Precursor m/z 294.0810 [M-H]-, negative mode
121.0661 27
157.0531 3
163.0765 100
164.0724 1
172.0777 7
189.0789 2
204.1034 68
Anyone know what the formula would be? C14H17NO4S
Formula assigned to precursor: C14H16NO4S-
What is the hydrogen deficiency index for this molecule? 7
Structure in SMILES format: COCc1cccc(C(=O)NC2(C(=O)O)CCSC2)c1
MS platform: Bruker timsTOF Pro 2
Which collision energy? 40 eV
Collision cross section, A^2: 174.8
